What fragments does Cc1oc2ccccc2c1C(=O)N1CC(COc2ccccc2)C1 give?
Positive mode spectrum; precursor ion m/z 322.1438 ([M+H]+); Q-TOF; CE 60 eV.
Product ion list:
77.039 56 C6H5+
79.054 4 C6H7+
91.054 10 C7H7+
102.047 5 C8H6+
103.055 77 C8H7+
107.049 5 C7H7O+
115.054 3 C9H7+
131.050 23 C9H7O+
145.065 2 C10H9O+
159.045 100 C10H7O2+
CCS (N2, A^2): 176.9
